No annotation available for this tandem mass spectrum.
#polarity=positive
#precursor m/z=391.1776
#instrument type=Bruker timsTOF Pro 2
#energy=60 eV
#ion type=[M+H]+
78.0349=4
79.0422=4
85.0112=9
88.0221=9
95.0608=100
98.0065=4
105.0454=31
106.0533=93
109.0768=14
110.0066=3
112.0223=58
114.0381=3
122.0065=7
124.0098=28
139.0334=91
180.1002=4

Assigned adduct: [M+H]+. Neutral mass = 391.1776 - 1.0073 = 390.1703 Da.
Candidate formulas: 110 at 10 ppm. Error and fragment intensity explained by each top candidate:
C17H25F3N4OS +0.5 ppm, 100%
C15H22N10OS +1.1 ppm, 100%
C12H23FN10O2S -1.8 ppm, 100%
C14H26F4N4O2S -2.4 ppm, 100%
Fragment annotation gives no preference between C17H25F3N4OS and C15H22N10OS; C17H25F3N4OS is the formula (+0.5 ppm, RDBE 6).
Taking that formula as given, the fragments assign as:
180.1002 C8H13F3N+, loss of C9H13N3OS
95.0608 C5H7N2+, loss of C12H19F3N2OS
88.0221 C3H6NS+, loss of C14H20F3N3O
Bond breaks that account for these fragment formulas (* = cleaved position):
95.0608 *C(*)c1cnn(C)c1
Note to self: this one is Cn1cc(C2CSCCN2CC(=O)NC2CCC(C(F)(F)F)CC2)cn1, C17H25F3N4OS.
